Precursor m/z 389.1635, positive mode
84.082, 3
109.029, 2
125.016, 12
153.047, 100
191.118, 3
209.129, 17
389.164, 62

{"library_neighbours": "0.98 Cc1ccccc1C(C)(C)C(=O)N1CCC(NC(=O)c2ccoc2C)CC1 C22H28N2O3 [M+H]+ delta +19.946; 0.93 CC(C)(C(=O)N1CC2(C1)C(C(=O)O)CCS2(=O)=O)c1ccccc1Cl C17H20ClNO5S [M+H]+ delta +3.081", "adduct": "[M+H]+", "neutral_mass": "388.1554", "formula": "C21H25ClN2O3", "fragments": "153.047 C9H10Cl+; 125.016 C7H6Cl+", "rdbe": "10", "smiles": "O=C(NC1CCN(C(=O)C(C)(C)c2ccccc2Cl)CC1)c1ccoc1C", "instrument": "Bruker timsTOF Pro 2", "collision_energy": "20 eV", "ccs": "192.4"}
